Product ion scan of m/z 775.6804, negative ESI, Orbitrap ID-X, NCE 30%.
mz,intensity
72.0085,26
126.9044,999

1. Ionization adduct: [M-H]-
2. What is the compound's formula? C15H11I4NO4
3. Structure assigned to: D-Thyroxine
4. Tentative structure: NC(Cc1cc(I)c(Oc2cc(I)c(O)c(I)c2)c(I)c1)C(=O)O
